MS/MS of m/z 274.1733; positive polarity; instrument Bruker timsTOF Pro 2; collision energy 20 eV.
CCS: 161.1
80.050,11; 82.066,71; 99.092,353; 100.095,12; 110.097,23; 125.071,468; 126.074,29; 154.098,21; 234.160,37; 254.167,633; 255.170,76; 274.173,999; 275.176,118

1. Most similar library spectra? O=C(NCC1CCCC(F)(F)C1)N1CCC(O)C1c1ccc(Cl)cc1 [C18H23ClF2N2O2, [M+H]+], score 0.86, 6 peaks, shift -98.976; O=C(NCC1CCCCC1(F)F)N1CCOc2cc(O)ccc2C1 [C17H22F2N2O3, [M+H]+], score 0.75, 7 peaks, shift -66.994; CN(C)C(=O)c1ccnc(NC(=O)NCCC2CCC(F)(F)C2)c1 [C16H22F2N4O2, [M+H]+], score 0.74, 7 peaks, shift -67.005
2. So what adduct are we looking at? [M+H]+
3. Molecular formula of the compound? C13H21F2N3O
4. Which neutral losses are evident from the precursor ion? FH (hydrogen fluoride) to 254.167
5. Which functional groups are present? secondary amine, urea, piperazine, pyrrolidine
6. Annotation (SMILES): FC1(F)CCCC1CCNC(=O)N1CC2CC1CN2
